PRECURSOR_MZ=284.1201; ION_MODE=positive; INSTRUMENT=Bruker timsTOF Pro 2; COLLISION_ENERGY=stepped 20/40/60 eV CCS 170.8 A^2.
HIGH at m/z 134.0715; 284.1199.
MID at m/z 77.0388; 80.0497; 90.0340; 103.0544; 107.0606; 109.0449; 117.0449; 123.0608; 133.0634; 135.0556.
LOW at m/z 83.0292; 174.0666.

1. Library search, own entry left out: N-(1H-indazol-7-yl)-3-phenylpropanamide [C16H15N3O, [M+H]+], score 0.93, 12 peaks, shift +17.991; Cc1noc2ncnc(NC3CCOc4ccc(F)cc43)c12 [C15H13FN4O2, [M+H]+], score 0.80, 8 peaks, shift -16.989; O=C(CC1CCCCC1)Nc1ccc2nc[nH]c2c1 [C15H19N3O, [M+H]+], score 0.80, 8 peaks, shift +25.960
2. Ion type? [M+H]+
3. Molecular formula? C16H14FN3O
4. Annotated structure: O=C(CCc1ccccc1F)Nc1cccc2cn[nH]c12
